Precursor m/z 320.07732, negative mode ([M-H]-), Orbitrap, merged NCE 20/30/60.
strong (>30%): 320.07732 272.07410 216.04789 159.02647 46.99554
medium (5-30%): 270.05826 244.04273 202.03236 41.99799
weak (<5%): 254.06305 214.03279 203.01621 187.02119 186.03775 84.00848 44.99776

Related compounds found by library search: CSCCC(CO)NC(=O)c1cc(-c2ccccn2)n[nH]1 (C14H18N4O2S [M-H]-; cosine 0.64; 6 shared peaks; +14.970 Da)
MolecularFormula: C16H19NO2S2
Neutral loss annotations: CH4S (methanethiol) to 272.07410
rdbe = 8
Please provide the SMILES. c1(C(=O)NCC(O)CCSC)ccc(-c2ccsc2)cc1
